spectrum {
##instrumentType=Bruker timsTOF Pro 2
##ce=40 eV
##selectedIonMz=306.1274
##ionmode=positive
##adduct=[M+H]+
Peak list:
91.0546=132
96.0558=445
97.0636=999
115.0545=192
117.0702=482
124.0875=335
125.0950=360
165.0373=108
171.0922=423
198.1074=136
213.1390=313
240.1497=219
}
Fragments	124.0875 C6H10N3+, 117.0702 C9H9+, 96.0558 C4H6N3+
Formula	C15H19N3O2S
Groups	sulfonamide; benzene ring; pyrazole
Smiles	N(c1cc(CCC)[nH]n1)S(=O)(=O)c1ccc2c(c1)CCC2
